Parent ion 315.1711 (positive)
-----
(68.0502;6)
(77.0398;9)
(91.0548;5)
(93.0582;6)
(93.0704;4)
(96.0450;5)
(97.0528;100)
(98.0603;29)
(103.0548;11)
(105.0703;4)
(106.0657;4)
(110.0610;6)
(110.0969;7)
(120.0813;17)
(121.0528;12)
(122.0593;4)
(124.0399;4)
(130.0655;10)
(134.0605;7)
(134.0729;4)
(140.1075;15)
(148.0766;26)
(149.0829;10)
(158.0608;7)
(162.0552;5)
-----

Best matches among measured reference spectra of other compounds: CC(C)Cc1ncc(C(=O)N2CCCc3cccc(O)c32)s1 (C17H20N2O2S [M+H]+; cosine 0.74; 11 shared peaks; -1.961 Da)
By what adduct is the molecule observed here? [M+H]+
Which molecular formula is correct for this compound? C18H22N2O3
Product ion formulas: 148.0766 C9H10NO+; 98.0603 C5H8NO+; 97.0528 C5H7NO+
Inferred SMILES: Cc1nc(CC(C)C)oc1C(=O)Nc1ccc2c(c1)CCCO2
Instrument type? Bruker timsTOF Pro 2
Collision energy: 60 eV
CCS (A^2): 184.8
